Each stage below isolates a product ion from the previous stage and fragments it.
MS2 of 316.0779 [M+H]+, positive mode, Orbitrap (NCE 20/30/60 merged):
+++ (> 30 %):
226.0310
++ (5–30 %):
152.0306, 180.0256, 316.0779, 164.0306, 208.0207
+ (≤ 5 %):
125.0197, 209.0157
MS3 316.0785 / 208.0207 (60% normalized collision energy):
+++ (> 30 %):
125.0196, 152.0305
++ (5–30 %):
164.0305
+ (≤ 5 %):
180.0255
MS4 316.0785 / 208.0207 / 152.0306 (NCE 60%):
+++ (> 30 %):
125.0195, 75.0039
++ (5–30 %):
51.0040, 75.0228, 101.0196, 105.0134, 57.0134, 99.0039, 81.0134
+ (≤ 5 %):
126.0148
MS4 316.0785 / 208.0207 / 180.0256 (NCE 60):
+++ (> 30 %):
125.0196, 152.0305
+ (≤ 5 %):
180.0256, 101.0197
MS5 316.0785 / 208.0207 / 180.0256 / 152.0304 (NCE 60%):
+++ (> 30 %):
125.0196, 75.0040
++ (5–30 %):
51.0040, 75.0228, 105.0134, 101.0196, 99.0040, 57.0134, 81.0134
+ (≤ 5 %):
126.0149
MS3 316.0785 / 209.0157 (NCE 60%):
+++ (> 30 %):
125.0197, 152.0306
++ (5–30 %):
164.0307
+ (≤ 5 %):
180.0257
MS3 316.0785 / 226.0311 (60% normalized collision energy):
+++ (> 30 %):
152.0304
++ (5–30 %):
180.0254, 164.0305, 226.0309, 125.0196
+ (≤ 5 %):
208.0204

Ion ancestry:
C17H12F2NO3+, minus C7H8O gives C10H4F2NO2+, minus C2O2 gives C8H4F2N+
C17H12F2NO3+, minus C7H8O gives C10H4F2NO2+, minus CO gives C9H4F2NO+, minus CO gives C8H4F2N+
{"formula": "C17H11F2NO3", "smiles": "c1[nH]c2cc(F)c(F)cc2c(=O)c1C(=O)c1ccc(OC)cc1"}
